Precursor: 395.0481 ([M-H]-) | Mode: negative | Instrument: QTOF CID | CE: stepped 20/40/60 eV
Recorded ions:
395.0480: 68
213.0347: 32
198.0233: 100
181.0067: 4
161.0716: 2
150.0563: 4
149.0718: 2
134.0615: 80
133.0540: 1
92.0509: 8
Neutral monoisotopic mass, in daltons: 396.0547
Ion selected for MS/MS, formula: C17H16ClN2O5S-
Product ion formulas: 198.0233 C8H8NO3S-; 181.0067 C9H6ClO2-; 134.0615 C8H8NO-; 92.0509 C6H6N-
Fragment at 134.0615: C8H8NO-
Which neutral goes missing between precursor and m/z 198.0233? C9H8ClNO2
Which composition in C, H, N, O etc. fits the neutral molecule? C17H17ClN2O5S
How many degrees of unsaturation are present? 10
What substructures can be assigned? carboxylic acid; amide; sulfonamide; benzene ring; aryl chloride
Which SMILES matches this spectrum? CC(=O)Nc1ccc(S(=O)(=O)NC(Cc2ccc(Cl)cc2)C(=O)O)cc1
